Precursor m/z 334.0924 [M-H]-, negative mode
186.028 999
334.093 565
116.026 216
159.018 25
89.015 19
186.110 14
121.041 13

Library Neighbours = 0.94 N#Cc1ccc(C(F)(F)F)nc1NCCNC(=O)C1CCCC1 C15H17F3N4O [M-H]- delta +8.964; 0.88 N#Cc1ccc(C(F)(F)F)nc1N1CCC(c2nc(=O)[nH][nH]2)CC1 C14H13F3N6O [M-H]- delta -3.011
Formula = C15H12F3N5O
Fragments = 186.028 C7H3F3N3-, 116.026 C6H2N3-
Groups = amide; nitrile; pyridine; trifluoromethyl
Smiles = N#Cc1ccc(C(F)(F)F)nc1NCCNC(=O)c1cccnc1
Instrument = Bruker timsTOF Pro 2
Collision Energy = stepped 20/40/60 eV
Ccs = 171.8
